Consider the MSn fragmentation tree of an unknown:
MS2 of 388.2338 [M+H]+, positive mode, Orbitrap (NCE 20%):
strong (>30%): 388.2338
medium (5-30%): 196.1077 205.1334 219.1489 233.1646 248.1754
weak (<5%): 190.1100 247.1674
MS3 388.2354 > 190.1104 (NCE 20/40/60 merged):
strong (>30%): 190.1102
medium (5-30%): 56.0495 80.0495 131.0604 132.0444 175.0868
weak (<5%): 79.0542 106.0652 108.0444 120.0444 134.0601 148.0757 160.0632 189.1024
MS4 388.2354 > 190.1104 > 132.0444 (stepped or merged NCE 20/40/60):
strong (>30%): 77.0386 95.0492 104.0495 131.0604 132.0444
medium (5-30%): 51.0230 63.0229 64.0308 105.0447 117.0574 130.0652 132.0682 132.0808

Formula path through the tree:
C20H30N5O3+ -(C9H16N3O2)-> C11H14N2O+ -(C3H8N)-> C8H6NO+
Formula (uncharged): C20H29N5O3. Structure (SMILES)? COc1ccccc1N1CCN(CCCNc2cc(=O)n(C)c(=O)n2C)CC1. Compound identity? urapidil.
